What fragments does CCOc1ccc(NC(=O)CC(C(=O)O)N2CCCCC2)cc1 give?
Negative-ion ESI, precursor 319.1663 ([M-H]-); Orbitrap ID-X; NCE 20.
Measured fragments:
abundant, >30%: 234.0762	319.1654 | less abundant, 5-30%: 161.0475	190.0865 | low abundance, <5%: 182.0814	275.1757	301.1548
